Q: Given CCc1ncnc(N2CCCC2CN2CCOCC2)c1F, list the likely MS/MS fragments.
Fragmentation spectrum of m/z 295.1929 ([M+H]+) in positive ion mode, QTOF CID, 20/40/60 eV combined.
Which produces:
Tall (above 30% of base peak): 208.1249 [C11H15FN3+] / 295.1931 [C15H24FN4O+]. Medium (5-30%): 125.0514 [C6H6FN2+] / 154.0779 [C7H9FN3+] / 166.0777 [C8H9FN3+] / 180.0936 [C9H11FN3+] / 193.1015. Short (below 5%): 165.0704.
